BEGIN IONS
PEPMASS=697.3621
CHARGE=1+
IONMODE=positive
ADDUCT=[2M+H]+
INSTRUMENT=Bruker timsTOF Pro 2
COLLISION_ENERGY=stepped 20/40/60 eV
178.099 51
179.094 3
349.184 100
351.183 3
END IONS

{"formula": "C18H22F2N4O", "precursor_ion": "C36H45F4N8O2+", "rdbe": "9", "smiles": "CC(c1cc(F)ccc1F)N(C)C(=O)NCc1ccnc(N(C)C)c1"}
